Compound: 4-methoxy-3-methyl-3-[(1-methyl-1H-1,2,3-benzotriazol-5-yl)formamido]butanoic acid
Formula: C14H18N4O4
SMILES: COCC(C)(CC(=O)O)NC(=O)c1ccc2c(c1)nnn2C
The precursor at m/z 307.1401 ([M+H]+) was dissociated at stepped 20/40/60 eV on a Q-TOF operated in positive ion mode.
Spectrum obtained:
104.050 40
132.046 52
160.052 100
177.078 25
178.063 29
275.115 26
289.131 21
307.140 28
CCS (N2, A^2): 172.4
